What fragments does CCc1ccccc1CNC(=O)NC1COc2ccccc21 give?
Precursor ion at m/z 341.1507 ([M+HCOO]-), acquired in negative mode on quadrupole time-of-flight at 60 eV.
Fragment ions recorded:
| m/z | rel. int. | ion |
|---|---|---|
| 93.0348 | 100 | C6H5O- |
| 107.0500 | 92 | C7H7O- |
| 118.0298 | 7 | C7H4NO- |
| 119.0481 | 4 |  |
| 132.0466 | 2 | C8H6NO- |
| 134.0561 | 3 |  |
| 134.0610 | 14 | C8H8NO- |
